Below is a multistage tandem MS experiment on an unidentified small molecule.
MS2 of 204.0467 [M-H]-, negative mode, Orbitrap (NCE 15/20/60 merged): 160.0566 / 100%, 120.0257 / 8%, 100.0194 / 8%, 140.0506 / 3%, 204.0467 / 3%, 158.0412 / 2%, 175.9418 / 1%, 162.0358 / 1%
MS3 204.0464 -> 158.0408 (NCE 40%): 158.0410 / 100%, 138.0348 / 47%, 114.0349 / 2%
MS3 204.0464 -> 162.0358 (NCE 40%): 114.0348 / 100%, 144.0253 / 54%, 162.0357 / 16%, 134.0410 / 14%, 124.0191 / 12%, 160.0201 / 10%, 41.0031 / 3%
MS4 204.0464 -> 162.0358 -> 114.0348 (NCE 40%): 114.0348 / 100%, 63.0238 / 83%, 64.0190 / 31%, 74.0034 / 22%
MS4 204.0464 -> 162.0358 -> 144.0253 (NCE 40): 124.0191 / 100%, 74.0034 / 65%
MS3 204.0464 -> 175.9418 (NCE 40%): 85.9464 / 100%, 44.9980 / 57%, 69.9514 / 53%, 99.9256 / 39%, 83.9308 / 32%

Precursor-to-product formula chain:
C11H7FNO2- -(CH2O2)-> C10H5FN-
C11H7FNO2- -(C2H2O)-> C9H5FNO- -(CHFO)-> C8H4N-
C11H7FNO2- -(C2H2O)-> C9H5FNO- -(H2O)-> C9H3FN-
{"formula": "C11H8FNO2", "smiles": "c1c(F)cc(C2(C(=O)O)CC2)cc1C#N", "name": "1-(3-cyano-5-fluorophenyl)cyclopropane-1-carboxylic acid"}
